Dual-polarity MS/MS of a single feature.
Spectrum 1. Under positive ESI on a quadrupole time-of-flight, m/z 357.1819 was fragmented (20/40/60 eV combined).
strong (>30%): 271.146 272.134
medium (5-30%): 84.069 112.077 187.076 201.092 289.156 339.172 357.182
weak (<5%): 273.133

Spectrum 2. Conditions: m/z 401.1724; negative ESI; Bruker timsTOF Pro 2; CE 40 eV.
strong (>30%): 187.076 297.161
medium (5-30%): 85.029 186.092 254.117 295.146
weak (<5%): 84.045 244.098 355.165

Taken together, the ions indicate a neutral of 356.1746 from 357.1819 as [M+H]+; 356.1742 from 401.1724 as [M+HCOO]-.
1. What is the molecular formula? C20H24N2O4
2. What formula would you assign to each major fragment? from the [M+HCOO]- precursor, 297.161 C18H21N2O2-, 295.146 C18H19N2O2-, 187.076 C12H11O2-, 186.092 C12H12NO-, 85.029 C4H5O2-
3. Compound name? N-[2-(cyclopropylformamido)ethyl]-2-{8-oxatricyclo[7.4.0.0,2,7]trideca-1(9),2,4,6-tetraen-4-yloxy}acetamide
4. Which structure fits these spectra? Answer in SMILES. O=C(COc1ccc2oc3c(c2c1)CCCC3)NCCNC(=O)C1CC1
